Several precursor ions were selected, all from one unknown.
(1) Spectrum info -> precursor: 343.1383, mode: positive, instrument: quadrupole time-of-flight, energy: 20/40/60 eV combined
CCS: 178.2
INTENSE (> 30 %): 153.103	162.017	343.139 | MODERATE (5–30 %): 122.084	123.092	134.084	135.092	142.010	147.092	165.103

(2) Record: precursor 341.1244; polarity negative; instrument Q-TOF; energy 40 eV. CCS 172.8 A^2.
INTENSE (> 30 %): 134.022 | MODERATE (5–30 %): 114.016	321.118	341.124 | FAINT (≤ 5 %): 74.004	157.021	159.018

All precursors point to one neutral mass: 342.1310 from 343.1383 as [M+H]+, 342.1317 from 341.1244 as [M-H]-.
{"formula": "C15H17F3N4O2", "fragments": "from the [M+H]+ precursor, 165.103 C9H13N2O+, 162.017 C6H3F3NO+, 153.103 C8H13N2O+, 142.010 C6H2F2NO+, 135.092 C8H11N2+", "smiles": "c1[nH]c(C(F)(F)F)cc1C(=O)NCC1CCOC1c1nccn1C"}
